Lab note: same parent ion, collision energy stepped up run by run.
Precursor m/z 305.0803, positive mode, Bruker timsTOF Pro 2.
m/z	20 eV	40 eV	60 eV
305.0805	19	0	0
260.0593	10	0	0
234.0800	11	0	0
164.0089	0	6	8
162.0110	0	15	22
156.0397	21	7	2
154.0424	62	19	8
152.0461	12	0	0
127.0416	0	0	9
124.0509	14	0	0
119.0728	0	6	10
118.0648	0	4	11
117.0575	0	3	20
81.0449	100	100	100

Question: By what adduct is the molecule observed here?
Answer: [M+H]+
Question: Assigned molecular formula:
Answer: C14H13ClN4O2
Question: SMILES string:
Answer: O=C(NCc1cc[nH]n1)C(=O)N1CCc2c(Cl)cccc21
